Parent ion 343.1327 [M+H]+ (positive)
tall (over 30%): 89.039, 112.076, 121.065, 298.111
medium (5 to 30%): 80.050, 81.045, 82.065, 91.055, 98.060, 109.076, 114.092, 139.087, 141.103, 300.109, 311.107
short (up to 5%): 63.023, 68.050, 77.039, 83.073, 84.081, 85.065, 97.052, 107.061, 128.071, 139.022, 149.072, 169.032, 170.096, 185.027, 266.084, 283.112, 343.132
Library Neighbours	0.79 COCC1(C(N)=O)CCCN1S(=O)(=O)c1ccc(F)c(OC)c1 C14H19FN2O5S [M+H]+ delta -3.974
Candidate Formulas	C15H20ClFN4O2 (-1.3 ppm), C15H22N2O5S (+1.4 ppm), C13H24FO7P (+3.1 ppm), C15H22F4O2S (-6.5 ppm), C10H20F2N6O3S (-9.2 ppm); 75 CHNOPSFCl formulas within 10 ppm
Formula	C15H22N2O5S
Diagnostic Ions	91.055 = benzyl/tropylium
Smiles	COCc1cccc(S(=O)(=O)N2CCCC2(COC)C(N)=O)c1
Instrument	Bruker timsTOF Pro 2
Collision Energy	stepped 20/40/60 eV
Ccs	174.9
